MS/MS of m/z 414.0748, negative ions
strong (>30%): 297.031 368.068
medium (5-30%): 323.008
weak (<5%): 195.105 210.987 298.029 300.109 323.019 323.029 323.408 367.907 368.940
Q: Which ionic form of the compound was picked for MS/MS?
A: [M+HCOO]-
Q: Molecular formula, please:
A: C15H17Cl2N5O2
Q: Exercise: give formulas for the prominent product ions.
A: 368.068 C15H16Cl2N5O2-; 323.008 C13H9Cl2N4O2-; 297.031 C12H11Cl2N4O-
Q: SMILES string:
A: CCNC(=O)NCCNC(=O)c1cn(-c2ccc(Cl)c(Cl)c2)cn1
Q: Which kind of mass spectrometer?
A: Bruker timsTOF Pro 2
Q: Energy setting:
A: 20 eV
Q: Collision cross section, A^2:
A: 210.5
